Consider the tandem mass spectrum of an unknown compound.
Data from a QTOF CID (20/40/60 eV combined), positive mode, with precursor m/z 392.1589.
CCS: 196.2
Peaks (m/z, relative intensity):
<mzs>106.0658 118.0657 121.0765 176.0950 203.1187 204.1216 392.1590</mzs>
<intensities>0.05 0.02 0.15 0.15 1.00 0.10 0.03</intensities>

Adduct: [M+H]+
Neutral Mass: 391.1508
Precursor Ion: C20H21F3N3O2+
Fragments: 176.0950 C10H12N2O+; 121.0765 C7H9N2+
Formula: C20H20F3N3O2
Rdbe: 11
Groups: amide, lactam, aniline nitrogen, benzene ring, trifluoromethyl
Smiles: c1ccc(NC(=O)C(C)Nc2ccc(N3CCCC3=O)cc2)c(C(F)(F)F)c1
